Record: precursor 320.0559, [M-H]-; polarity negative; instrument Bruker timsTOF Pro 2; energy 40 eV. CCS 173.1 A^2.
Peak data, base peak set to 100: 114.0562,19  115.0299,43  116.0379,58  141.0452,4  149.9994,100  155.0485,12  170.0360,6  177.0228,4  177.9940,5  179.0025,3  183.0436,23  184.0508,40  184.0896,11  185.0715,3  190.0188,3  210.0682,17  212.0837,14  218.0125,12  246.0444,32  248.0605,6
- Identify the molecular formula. C13H12ClN5O3
- Structure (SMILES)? O=C(O)C1CCCN1C(=O)c1ccc(-n2cnnn2)cc1Cl
